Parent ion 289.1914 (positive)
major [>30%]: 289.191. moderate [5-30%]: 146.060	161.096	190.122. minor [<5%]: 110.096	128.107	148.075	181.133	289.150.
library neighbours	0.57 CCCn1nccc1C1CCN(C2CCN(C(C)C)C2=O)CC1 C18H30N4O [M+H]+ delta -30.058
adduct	[M+H]+
neutral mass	288.1838
candidate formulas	C17H24N2O2 (+1.2 ppm), C7H22F2N8O2 (+2.6 ppm), C14H25FN2O3 (-2.8 ppm); 6 CHNOPSFCl formulas within 5 ppm
formula	C17H24N2O2
fragments	146.060 C9H8NO+
smiles	CCCC1(CO)CCN(C(=O)c2cccnc2C2CC2)C1
name	[1-(2-cyclopropylpyridine-3-carbonyl)-3-propylpyrrolidin-3-yl]methanol
instrument	Orbitrap ID-X
collision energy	NCE 20
